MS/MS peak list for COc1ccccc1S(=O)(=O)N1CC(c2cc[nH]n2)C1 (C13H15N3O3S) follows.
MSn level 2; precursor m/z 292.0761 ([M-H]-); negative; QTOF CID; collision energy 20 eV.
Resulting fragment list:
{"peaks": {"93.034": 4, "107.038": 3, "108.022": 4, "120.057": 5, "155.989": 2, "156.996": 44, "171.011": 7, "184.007": 13, "186.023": 45, "212.039": 2, "260.050": 11, "292.076": 100}}
CCS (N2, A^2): 161.1
